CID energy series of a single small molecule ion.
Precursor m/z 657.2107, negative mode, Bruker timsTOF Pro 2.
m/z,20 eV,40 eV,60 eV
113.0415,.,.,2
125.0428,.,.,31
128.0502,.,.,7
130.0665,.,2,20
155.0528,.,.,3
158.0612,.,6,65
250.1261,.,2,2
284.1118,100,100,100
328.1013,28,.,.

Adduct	[2M-H]-
Fragments	328.1013 C18H18NO3S-, 284.1118 C17H18NOS-, 158.0612 C10H8NO-, 130.0665 C9H8N-, 125.0428 C7H9S-
Formula	C18H19NO3S
Smiles	CCc1sc(C(=O)N2CCC(C(=O)O)c3ccccc32)cc1C
